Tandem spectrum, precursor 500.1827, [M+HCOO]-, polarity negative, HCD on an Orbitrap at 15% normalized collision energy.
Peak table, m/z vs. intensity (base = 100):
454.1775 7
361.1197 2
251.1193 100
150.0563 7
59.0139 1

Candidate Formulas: C27H25N3O4 (0.0 ppm), C20H25N9O2S (-1.5 ppm), C13H32Cl2FN7O5 (+4.2 ppm); 98 CHNOPSFCl formulas within 5 ppm
Formula: C27H25N3O4
Fragments: 454.1775 C27H24N3O4-, 251.1193 C16H15N2O-, 150.0563 C8H8NO2-
Smiles: CC(=O)N1CC(C(=O)N2c3ccccc3CCC2C(=O)Nc2ccccc2)Oc2ccccc21
